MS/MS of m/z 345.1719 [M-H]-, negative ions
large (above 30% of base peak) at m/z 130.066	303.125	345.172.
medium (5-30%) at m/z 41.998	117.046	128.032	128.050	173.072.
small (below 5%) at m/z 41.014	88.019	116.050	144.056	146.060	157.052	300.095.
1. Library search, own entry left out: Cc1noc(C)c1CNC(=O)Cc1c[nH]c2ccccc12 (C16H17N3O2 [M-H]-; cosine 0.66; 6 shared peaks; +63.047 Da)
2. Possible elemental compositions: C13H23F5N4O (-0.1 ppm), C21H22N4O (-0.5 ppm), C14H19FN10 (+3.9 ppm), C10H24F2N6O5 (+4.5 ppm), C10H25ClF2N8O (-4.7 ppm); 23 CHNOPSFCl formulas within 5 ppm
3. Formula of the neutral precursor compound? C21H22N4O
4. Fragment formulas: 303.125 C18H15N4O-, 173.072 C10H9N2O-, 130.066 C9H8N-, 128.050 C9H6N-, 117.046 C7H5N2-, 116.050 C8H6N-, 41.998 CNO-
5. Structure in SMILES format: CC(C)n1cnc2cc(CNC(=O)Cc3c[nH]c4ccccc34)ccc21
6. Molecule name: 2-(1H-INDOL-3-YL)-N-{[1-(PROPAN-2-YL)-1H-1,3-BENZODIAZOL-5-YL]METHYL}ACETAMIDE
7. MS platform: Orbitrap ID-X, MSn scans merged into one pseudo-MS2
8. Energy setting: stepped or merged NCE 20/40/45/60
